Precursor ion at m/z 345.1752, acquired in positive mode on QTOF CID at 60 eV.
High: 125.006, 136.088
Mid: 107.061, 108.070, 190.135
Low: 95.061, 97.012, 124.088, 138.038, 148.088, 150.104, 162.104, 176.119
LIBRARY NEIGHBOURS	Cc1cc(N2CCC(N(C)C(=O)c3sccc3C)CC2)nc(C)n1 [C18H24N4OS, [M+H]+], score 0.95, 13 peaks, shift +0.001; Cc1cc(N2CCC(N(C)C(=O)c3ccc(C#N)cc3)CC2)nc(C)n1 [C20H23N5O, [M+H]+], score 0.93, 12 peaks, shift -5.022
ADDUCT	[M+H]+
FORMULA	C18H24N4OS
FRAGMENTS	190.135 C11H16N3+, 136.088 C7H10N3+, 125.006 C6H5OS+
SMILES	Cc1cc(N2CCC(N(C)C(=O)c3ccc(C)s3)CC2)nc(C)n1
